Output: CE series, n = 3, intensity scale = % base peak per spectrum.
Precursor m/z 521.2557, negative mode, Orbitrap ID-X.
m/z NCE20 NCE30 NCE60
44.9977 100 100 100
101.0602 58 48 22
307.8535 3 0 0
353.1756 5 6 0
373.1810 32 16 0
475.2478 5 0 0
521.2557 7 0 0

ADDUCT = [M+HCOO]-
FORMULA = C27H37FO6
CLASS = Steroids and steroid derivatives / Hydroxysteroids
SMILES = CCCCC(=O)OC1(C(=O)CO)C(C)CC2C3CCC4=CC(=O)C=CC4(C)C3(F)C(O)CC21C
NAME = Betamethasone valerate
